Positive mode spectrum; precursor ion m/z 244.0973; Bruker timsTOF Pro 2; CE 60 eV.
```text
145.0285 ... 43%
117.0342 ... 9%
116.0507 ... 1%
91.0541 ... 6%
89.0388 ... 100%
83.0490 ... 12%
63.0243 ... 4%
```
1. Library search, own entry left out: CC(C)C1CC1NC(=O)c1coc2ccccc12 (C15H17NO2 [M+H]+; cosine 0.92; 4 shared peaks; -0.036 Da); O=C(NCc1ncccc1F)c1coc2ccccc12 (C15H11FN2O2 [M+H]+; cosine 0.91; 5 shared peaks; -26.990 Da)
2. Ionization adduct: [M+H-NH3]+
3. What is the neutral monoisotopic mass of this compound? 260.1161
4. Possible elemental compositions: C14H16N2O3 (+1.8 ppm), C8H18F2N2O5 (-6.9 ppm), C12H13FN6 (-7.7 ppm); 18 CHNOPSFCl formulas within 10 ppm
5. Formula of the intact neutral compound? C14H16N2O3
6. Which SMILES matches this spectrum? O=C(NC(C)(C)CC(N)=O)c1coc2ccccc12
7. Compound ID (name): 3-[(1-benzofuran-3-yl)formamido]-3-methylbutanamide
